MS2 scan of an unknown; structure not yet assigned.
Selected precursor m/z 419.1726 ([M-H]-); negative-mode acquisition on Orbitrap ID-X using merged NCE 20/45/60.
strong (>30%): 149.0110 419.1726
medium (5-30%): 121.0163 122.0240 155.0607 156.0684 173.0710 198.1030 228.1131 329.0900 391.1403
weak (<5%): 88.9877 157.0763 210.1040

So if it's [M-H]-, the molecule itself is 419.1726 + 1.0073 = 420.1799 Da.
How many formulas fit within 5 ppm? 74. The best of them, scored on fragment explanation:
C23H24N4O4 +0.3 ppm, 100%
C13H22F2N10O4 +1.2 ppm, 97%
C20H25FN4O5 -2.4 ppm, 97%
C23H24N4O4 is favoured by the fragmentation data (+0.3 ppm; RDBE 14).
Fragment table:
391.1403 C21H19N4O4-, loss of ethylene (C2H4)
228.1131 C13H14N3O-, loss of C10H9NO3
198.1030 C12H12N3-, loss of C11H11NO4
157.0763 C10H9N2-, loss of C13H14N2O4
156.0684 C10H8N2-, loss of C13H15N2O4
155.0607 C10H7N2-, loss of C13H16N2O4
122.0240 C6H4NO2-, loss of C17H19N3O2
Note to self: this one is N1(c2nn(CC(=O)Nc3ccc4c(c3)OCCO4)cc2-c2ccccc2)CCOCC1, C23H24N4O4.
